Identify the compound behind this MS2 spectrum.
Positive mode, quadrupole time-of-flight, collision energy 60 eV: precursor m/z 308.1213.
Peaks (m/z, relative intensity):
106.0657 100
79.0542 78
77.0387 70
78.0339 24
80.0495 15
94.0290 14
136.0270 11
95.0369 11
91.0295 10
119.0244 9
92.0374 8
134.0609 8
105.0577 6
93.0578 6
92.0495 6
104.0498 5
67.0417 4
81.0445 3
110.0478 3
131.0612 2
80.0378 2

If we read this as [M+H]+, the neutral should be 308.1213 - 1.0073 = 307.1140 Da.
Taking C15H15F2N3O2 from the 36 candidates at 10 ppm (+2.6 ppm error, RDBE 9).
Diagnostic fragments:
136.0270 C6H4N2O2+, loss of C9H12F2N
106.0657 C7H8N+, loss of C8H8F2N2O2
95.0369 C5H5NO+, loss of C10H11F2N2O
94.0290 C5H4NO+, loss of C10H12F2N2O
80.0495 C5H6N+, loss of C10H10F2N2O2
78.0339 C5H4N+, loss of C10H12F2N2O2
77.0387 C6H5+, loss of C9H11F2N3O2
We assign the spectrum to 1-cyclopropyl-N-[2-(2,2-difluoroethoxy)pyridin-3-yl]-1H-pyrrole-2-carboxamide, formula C15H15F2N3O2, SMILES O=C(Nc1cccnc1OCC(F)F)c1cccn1C1CC1.
Isomers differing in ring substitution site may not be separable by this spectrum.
